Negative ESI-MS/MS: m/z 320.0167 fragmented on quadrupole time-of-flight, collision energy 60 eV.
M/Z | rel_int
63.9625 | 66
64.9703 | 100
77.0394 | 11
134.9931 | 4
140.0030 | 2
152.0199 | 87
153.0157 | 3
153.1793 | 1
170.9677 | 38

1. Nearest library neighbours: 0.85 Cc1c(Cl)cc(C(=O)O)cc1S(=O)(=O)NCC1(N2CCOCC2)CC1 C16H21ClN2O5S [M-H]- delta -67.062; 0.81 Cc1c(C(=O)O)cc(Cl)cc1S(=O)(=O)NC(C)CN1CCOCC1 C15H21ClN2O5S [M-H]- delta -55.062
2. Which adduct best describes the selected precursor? [M-H]-
3. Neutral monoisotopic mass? 321.0238
4. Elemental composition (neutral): C12H13ClFNO4S
5. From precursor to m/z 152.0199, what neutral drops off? C8H5ClO2
6. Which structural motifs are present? carboxylic acid, sulfonamide, benzene ring, pyrrolidine, aryl chloride
7. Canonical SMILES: Cc1c(Cl)cc(C(=O)O)cc1S(=O)(=O)N1CCC(F)C1
